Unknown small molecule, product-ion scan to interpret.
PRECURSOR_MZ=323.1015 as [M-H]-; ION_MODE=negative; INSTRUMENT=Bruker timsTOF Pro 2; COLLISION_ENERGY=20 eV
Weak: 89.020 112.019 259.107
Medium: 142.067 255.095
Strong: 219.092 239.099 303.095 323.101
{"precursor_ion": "C16H14F3N2O2-", "formula": "C16H15F3N2O2", "smiles": "O=C(O)C1CN(Cc2cccc3cccnc23)CC1C(F)(F)F"}
